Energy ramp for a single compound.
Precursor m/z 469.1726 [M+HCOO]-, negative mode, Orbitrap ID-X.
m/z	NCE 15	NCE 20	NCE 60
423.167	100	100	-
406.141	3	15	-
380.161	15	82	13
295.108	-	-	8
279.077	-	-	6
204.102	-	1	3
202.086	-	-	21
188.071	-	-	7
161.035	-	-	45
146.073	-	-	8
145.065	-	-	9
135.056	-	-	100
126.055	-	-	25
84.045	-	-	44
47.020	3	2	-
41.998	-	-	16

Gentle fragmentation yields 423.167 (C22H23N4O5-) as the main ion, while stronger fragmentation makes 135.056 (C7H7N2O-) the main ion.
Product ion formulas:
423.167 C22H23N4O5-, 406.141 C22H20N3O5-, 380.161 C21H22N3O4-, 202.086 C12H12NO2-, 161.035 C8H5N2O2-, 135.056 C7H7N2O-, 126.055 C6H8NO2-, 84.045 C4H6NO-
Neutral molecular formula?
C22H24N4O5
Proposed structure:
COc1ccc(C2C(C(=O)Nc3cccc(C(=O)NC(N)=O)c3)CCC(=O)N2C)cc1
